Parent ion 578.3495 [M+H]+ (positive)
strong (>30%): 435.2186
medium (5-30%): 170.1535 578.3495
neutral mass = 577.3428
candidate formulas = C27H51F4NO5S (-0.3 ppm), C33H44FN5O3 (-1.0 ppm), C26H50F3NO9 (-2.7 ppm); 99 CHNOPSFCl formulas within 5 ppm
formula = C33H44FN5O3
fragments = 435.2186 C25H28FN4O2+, 170.1535 C10H20NO+
groups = amide, alcohol, tertiary amine, benzene ring, piperidine, imidazole, aryl fluoride
name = Belizatinib
smiles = CC(C)NC(=O)C1CCC(n2c(NC(=O)c3ccc(F)cc3)nc3ccc(CN4CCC(C(C)(C)O)CC4)cc32)CC1
instrument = Orbitrap ID-X
collision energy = NCE 20%
